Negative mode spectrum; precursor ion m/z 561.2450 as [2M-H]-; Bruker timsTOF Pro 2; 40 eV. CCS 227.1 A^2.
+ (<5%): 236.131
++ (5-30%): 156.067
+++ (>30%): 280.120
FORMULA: C14H19NO5
FRAGMENTS: 280.120 C14H18NO5-, 236.131 C13H18NO3-, 156.067 C7H10NO3-
SMILES: O=C(O)C1CC2OCCC2N1C(=O)C1CC2CCC1O2
